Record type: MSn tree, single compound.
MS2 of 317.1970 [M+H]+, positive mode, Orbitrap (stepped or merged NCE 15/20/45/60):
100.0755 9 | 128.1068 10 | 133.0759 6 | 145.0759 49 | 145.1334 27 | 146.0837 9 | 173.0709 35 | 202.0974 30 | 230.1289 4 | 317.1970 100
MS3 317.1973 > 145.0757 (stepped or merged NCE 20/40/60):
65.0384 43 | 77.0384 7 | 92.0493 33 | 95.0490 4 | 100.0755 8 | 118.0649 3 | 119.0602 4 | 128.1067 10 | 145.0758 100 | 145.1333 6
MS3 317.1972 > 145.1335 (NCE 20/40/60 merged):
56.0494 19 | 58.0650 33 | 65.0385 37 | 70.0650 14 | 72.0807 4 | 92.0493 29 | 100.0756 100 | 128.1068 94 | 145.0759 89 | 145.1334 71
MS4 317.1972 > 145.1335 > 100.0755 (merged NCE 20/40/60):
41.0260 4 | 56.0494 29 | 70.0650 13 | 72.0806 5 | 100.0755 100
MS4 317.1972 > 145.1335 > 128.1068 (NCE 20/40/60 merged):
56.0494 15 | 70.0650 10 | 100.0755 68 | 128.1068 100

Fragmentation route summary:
C17H25N4O2+ -(C8H16N2O2)-> C9H9N2+
C17H25N4O2+ -(C10H8N2O)-> C7H17N2O+ -(C2H7N)-> C5H10NO+
C17H25N4O2+ -(C10H8N2O)-> C7H17N2O+ -(H3N)-> C7H14NO+
FORMULA: C17H24N4O2
SMILES: C1COCCN1CCCNC(=O)Cn1c(C)nc2ccccc21
